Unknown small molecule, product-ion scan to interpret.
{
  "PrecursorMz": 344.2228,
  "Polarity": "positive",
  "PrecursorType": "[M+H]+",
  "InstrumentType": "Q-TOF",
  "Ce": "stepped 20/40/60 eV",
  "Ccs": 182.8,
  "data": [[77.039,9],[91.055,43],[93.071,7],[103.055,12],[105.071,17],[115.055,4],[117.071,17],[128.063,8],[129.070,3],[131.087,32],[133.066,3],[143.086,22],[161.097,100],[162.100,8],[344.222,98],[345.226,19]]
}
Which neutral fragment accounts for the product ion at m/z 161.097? C10H17NO2. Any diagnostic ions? 77.039 = phenyl. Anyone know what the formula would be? C21H29NO3. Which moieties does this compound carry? amide, benzene ring. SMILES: CCOC1CC(NC(=O)C2(c3ccccc3)CCOCC2)C12CCC2. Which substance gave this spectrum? N-{3-ethoxyspiro[3.3]heptan-1-yl}-4-phenyloxane-4-carboxamide.
